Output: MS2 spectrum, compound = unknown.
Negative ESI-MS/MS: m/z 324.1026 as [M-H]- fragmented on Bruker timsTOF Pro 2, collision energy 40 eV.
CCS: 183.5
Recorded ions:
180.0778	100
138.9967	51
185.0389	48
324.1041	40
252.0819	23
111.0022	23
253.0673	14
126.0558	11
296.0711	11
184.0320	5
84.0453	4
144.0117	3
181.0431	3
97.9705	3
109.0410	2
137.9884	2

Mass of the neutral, [M-H]- basis: 324.1026 + 1.0073 = 325.1099 Da
Mass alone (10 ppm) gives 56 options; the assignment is C14H19N3O4S, error +0.8 ppm, RDBE 7.
Peak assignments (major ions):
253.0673 C11H13N2O3S-, loss of C3H5NO
252.0819 C11H14N3O2S-, loss of C3H4O2
185.0389 C7H9N2O2S-, loss of C7H9NO2
138.9967 C5H3N2OS-, loss of C9H15NO3
111.0022 C4H3N2S-, loss of C10H15NO4
Identified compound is ethyl 4-methyl-2-(3-methyl-6-oxopiperidine-3-amido)-1,3-thiazole-5-carboxylate; C14H19N3O4S; C(=O)(Nc1nc(C)c(C(=O)OCC)s1)C1(C)CCC(=O)NC1
